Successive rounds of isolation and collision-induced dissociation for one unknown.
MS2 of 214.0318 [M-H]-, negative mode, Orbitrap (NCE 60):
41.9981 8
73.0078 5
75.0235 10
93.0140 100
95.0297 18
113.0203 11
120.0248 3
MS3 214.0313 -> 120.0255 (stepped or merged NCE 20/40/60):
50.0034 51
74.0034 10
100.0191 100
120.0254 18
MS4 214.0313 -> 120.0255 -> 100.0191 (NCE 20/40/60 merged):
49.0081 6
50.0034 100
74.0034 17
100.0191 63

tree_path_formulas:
C9H6F2NO3- -(C2H3FO3)-> C7H3FN- -(FH)-> C7H2N-
Formula: C9H7F2NO3
Smiles: Fc1ccc(C(=O)NCC(=O)O)c(F)c1
